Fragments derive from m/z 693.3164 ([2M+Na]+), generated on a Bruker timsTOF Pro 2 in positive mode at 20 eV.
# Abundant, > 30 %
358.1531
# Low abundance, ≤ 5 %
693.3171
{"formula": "C20H21N3O2", "fragments": "358.1531 C20H21N3NaO2+"}
